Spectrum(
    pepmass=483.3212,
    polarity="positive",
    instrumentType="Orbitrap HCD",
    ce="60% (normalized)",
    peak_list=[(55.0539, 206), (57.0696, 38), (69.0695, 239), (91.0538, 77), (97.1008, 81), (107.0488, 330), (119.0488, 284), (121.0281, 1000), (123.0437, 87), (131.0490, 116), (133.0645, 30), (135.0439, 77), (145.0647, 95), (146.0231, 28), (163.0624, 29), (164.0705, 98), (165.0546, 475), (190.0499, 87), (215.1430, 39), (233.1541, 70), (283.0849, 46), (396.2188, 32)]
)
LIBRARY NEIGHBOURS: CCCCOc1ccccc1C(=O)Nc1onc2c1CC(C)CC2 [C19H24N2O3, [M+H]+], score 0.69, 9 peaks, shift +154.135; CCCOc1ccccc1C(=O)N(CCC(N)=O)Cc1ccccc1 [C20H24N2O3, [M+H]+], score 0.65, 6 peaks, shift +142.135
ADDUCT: [M]+
FORMULA: C29H43N2O4+
FRAGMENTS: 121.0281 C7H5O2+, 119.0488 C8H7O+, 107.0488 C7H7O+, 69.0695 C5H9+, 55.0539 C4H7+
CLASS: Benzenoids > Benzene and substituted derivatives > Anilides
NAME: Otilonium
SMILES: CCCCCCCCOc1ccccc1C(=O)Nc1ccc(C(=O)OCC[N+](C)(CC)CC)cc1
